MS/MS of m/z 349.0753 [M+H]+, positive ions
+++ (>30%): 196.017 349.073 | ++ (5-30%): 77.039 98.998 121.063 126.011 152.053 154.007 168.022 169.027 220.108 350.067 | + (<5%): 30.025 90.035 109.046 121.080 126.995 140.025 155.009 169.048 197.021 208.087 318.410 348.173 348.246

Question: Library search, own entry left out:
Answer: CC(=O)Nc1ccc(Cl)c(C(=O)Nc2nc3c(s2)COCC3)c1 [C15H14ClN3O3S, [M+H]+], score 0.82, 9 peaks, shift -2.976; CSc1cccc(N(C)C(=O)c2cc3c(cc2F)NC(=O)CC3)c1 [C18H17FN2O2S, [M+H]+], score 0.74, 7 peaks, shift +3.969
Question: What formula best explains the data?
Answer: C17H14ClFN2O3
Question: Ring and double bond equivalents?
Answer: 11
Question: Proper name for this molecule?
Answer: N-[4-chloro-3-(6-fluoro-3,4-dihydro-2H-1,4-benzoxazine-4-carbonyl)phenyl]acetamide
Question: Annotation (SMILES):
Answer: CC(=O)Nc1ccc(Cl)c(C(=O)N2CCOc3ccc(F)cc32)c1
Question: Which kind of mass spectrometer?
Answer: Bruker timsTOF Pro 2
Question: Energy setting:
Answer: 20/40/60 eV combined
Question: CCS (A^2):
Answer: 189.3
